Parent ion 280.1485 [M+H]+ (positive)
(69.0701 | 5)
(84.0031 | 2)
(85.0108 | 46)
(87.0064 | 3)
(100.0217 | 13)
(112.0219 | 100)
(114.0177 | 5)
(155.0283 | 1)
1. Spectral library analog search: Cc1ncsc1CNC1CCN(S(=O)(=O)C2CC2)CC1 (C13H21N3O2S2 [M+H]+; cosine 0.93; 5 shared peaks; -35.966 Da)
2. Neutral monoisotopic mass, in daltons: 279.1405
3. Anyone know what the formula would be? C14H21N3OS
4. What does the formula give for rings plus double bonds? 6
5. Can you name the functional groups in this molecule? urea; thiazole
6. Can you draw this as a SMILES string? CC(C1CC1)N(C(=O)NCCc1cscn1)C1CC1
7. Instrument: Bruker timsTOF Pro 2
8. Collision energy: 60 eV
9. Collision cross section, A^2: 165.2
